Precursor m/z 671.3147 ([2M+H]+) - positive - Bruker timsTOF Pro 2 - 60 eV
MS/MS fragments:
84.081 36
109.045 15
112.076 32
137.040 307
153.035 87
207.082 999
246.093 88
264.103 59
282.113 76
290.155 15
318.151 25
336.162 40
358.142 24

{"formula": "C18H22FNO4", "smiles": "O=C(O)C1CCCN(C(=O)c2ccc(F)c(COCC3CC3)c2)C1", "name": "1-{3-[(cyclopropylmethoxy)methyl]-4-fluorobenzoyl}piperidine-3-carboxylic acid"}
